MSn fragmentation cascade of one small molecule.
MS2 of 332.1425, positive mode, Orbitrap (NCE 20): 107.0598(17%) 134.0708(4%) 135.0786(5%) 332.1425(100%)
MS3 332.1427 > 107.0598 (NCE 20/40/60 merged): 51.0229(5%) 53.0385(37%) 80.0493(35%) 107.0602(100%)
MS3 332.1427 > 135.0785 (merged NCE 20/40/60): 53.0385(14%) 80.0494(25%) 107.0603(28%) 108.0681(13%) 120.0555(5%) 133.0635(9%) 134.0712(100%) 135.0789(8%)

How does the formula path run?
C17H22N3O2S+ -(C11H15NO2S)-> C6H7N2+
C17H22N3O2S+ -(C10H13O2S)-> C7H9N3+
adduct	[M+H]+
formula	C17H21N3O2S
smiles	Cc1cc(C)c(C)c(S(=O)(=O)N2CCc3ncncc3C2)c1C
